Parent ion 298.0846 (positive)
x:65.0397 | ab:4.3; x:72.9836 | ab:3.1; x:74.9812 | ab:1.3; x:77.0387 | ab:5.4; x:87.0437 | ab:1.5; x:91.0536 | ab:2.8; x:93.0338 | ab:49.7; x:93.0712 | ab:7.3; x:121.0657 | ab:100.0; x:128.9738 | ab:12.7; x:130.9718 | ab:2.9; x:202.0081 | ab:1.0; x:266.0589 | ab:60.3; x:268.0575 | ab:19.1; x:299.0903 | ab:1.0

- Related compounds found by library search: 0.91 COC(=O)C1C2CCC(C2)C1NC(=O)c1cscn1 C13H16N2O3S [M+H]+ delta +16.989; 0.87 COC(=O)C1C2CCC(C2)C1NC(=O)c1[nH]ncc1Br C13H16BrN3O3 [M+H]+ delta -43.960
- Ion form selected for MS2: [M+H]+
- Determine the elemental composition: C14H16ClNO4
- Best-matching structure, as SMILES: COC(=O)C1C2CCC(C2)C1NC(=O)c1ccc(Cl)o1
- Which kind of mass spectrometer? Bruker timsTOF Pro 2
- Energy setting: 20/40/60 eV combined
- Collision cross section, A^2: 165.2
